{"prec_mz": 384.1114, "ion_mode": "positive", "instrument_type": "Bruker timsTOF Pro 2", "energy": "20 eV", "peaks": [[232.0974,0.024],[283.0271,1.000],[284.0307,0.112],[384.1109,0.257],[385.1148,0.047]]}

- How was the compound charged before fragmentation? [M+H]+
- Enter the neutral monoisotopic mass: 383.1037
- Formula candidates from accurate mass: C20H18ClN3O3 (+1.2 ppm), C10H19ClFN9O2S (-3.6 ppm), C13H15ClFN9O2 (+5.2 ppm); 140 CHNOPSFCl formulas within 10 ppm
- Suggest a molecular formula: C20H18ClN3O3
- Precursor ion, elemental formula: C20H19ClN3O3+
- Identify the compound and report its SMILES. O=C(c1ccccc1-c1nc(-c2cccc(Cl)c2)no1)N1CCCC(O)C1
